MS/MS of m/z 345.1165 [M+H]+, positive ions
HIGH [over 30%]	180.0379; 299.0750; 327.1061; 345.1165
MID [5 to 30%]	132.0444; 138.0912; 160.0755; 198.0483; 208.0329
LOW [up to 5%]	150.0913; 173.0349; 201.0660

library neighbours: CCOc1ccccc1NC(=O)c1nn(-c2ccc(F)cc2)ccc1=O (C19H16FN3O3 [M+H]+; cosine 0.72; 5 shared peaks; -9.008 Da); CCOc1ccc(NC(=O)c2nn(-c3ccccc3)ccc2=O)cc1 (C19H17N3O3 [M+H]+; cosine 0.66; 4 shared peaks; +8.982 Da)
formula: C14H15F3N4O3
smiles: CCOc1ccccc1NC(=O)Cn1nc(C(F)(F)F)n(C)c1=O
instrument: Orbitrap ID-X
collision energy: NCE 20
